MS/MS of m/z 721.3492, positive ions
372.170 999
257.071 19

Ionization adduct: [2M+Na]+. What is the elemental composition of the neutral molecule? C18H24FN3O3. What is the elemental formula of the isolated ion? C36H48F2N6NaO6+. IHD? 8. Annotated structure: O=C(NC1CCCN(c2cccc(F)c2)C1=O)N1CCCC(CO)C1. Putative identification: N-[1-(3-fluorophenyl)-2-oxopiperidin-3-yl]-3-(hydroxymethyl)piperidine-1-carboxamide. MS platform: Bruker timsTOF Pro 2. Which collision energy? 40 eV. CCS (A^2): 250.7.
